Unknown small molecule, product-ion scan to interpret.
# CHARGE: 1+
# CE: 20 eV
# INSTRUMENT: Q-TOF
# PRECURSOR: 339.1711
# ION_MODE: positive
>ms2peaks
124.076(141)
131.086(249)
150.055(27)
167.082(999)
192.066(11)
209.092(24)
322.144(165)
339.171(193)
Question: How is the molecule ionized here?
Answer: [M+H]+
Question: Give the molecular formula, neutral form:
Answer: C20H22N2O3
Question: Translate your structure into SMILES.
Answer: COc1ccc(C(N)=O)cc1NC(=O)CC1CCCc2ccccc21
